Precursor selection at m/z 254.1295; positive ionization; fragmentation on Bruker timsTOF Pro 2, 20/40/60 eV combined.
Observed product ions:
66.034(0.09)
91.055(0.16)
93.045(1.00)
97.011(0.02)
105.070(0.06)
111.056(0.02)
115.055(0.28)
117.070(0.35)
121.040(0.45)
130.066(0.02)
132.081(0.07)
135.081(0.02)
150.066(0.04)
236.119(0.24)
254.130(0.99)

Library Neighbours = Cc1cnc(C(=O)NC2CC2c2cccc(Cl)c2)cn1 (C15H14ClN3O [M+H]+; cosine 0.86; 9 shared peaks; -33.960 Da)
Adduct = [M+H]+
Neutral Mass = 253.1215
Formula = C15H15N3O
Fragments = 121.040 C6H5N2O+, 117.070 C9H9+, 93.045 C5H5N2+
Smiles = c12ccccc1CN(C(=O)c1cnc(C)cn1)CC2
Name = 2-(5-methylpyrazine-2-carbonyl)-1,2,3,4-tetrahydroisoquinoline
